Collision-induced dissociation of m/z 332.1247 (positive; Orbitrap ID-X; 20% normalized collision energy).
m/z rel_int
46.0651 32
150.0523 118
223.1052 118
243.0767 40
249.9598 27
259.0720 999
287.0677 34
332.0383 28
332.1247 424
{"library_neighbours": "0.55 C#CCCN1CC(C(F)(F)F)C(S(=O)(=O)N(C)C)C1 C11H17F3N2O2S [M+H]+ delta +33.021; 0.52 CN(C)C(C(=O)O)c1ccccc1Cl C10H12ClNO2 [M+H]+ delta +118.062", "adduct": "[M+H]+", "neutral_mass": "331.1177", "candidate_formulas": "C11H20F3N3O3S (-1.0 ppm), C13H18FN3O6 (-1.6 ppm), C9H14F5N7O (-1.7 ppm); 26 CHNOPSFCl formulas within 5 ppm", "formula": "C11H20F3N3O3S", "precursor_ion": "C11H21F3N3O3S+", "fragments": "287.0677 C9H14F3N2O3S+, 259.0720 C8H14F3N2O2S+, 223.1052 C9H14F3N2O+, 150.0523 C6H7F3N+, 46.0651 C2H8N+", "rdbe": "2", "smiles": "CCNC(=O)CN1CC(C(F)(F)F)C(S(=O)(=O)N(C)C)C1"}
